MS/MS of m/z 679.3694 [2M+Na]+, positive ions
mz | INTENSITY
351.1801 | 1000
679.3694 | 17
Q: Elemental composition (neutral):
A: C18H24N4O2
Q: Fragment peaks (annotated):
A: 351.1801 C18H24N4NaO2+
Q: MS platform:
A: Bruker timsTOF Pro 2
Q: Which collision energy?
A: 20 eV
Q: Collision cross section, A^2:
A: 266.9
